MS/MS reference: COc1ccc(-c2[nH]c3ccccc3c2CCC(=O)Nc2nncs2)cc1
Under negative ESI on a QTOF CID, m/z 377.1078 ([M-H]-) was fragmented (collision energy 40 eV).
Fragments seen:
83.024 11
99.997 100
318.125 21
